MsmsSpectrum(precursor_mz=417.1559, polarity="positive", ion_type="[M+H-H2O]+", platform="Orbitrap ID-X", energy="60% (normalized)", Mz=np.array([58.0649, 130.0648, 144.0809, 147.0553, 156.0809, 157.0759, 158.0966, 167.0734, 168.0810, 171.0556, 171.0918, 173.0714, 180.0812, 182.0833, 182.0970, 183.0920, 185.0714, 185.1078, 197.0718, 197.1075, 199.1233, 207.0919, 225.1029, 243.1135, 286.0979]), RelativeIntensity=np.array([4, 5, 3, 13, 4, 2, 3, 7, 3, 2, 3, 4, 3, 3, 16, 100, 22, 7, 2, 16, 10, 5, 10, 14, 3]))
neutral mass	434.1590
formula	C23H22N4O5
precursor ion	C23H21N4O4+
class	Organoheterocyclic compounds > Diazanaphthalenes > Benzodiazines
smiles	CC1(C)NC2N(C1=O)c1ccccc1C2(O)CC(C(=O)O)n1cnc2ccccc2c1=O
name	Tryptoquivaline Q
